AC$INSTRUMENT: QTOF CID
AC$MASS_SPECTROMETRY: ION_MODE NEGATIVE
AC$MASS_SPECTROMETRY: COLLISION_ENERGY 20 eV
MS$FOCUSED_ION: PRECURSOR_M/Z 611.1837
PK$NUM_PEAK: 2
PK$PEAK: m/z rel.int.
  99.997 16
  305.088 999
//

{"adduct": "[2M-H]-", "neutral_mass": "306.0951", "formula": "C14H15FN4OS", "rdbe": "9", "smiles": "O=C(Nc1nncs1)NC(c1ccc(F)cc1)C1CCC1"}
